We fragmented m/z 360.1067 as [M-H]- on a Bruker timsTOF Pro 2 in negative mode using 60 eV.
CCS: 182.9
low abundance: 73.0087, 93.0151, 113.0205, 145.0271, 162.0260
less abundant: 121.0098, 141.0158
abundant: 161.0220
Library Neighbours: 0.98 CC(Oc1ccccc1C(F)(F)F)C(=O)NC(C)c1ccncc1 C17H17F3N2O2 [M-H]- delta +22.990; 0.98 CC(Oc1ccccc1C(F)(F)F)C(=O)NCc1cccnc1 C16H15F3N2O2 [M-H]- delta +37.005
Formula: C16H18F3NO5
Fragments: 161.0220 C7H4F3O-; 141.0158 C7H3F2O-; 121.0098 C7H2FO-
Rdbe: 7
Smiles: FC(F)(F)c1cccc(OCC(=O)N(CC(=O)O)C2CCOCC2)c1
